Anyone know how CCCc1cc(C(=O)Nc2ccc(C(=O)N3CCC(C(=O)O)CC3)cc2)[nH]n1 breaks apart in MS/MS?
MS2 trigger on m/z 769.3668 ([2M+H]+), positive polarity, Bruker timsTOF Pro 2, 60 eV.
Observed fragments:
{(120.045, 0.078) (137.072, 0.110) (249.124, 0.244) (256.109, 1.000)}
CCS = 288.4
